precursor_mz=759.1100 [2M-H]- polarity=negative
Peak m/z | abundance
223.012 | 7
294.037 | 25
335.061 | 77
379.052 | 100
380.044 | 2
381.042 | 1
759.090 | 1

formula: C17H17ClN2O4S
instrument: Bruker timsTOF Pro 2
collision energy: stepped 20/40/60 eV
ccs: 263.0
